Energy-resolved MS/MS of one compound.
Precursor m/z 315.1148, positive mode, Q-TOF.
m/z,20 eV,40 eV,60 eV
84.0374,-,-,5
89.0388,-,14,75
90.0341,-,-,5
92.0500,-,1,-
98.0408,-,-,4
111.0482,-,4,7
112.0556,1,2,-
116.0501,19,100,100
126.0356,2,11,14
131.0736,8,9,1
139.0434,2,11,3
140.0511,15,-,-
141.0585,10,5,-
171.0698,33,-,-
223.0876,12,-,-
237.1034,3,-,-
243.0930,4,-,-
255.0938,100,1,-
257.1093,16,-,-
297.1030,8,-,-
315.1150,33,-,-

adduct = [M+H]+
formula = C17H15FN2O3
smiles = COCC(=O)Nc1ccc(OCc2cccc(C#N)c2)c(F)c1
